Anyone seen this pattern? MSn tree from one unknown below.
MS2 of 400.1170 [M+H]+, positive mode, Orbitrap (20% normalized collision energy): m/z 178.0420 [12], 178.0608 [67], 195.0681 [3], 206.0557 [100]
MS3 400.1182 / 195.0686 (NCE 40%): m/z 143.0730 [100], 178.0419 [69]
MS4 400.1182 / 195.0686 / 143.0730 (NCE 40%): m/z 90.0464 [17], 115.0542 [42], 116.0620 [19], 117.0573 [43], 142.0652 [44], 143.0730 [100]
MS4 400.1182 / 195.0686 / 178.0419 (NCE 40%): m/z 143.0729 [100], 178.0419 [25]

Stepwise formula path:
C19H19ClN5O3+, minus C9H7N3O3 gives C10H12ClN2+, minus ClH3N gives C10H9N+
C19H19ClN5O3+, minus C9H7N3O3 gives C10H12ClN2+, minus H3N gives C10H9ClN+
Formula	C19H18ClN5O3
Smiles	Cc1nn(CC(=O)NCCc2c[nH]c3ccc(Cl)cc23)c(=O)c2noc(C)c12
Name	N-[2-(5-CHLORO-1H-INDOL-3-YL)ETHYL]-2-{3,4-DIMETHYL-7-OXO-6H,7H-[1,2]OXAZOLO[3,4-D]PYRIDAZIN-6-YL}ACETAMIDE
